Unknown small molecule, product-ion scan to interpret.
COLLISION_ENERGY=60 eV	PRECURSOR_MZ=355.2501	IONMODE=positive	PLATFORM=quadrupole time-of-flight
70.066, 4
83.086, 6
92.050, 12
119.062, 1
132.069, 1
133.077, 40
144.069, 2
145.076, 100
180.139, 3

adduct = [M+H]+
formula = C21H30N4O
smiles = Cc1ccn2c(CN3CCC(NC(=O)C4CCCCC4)CC3)cnc2c1
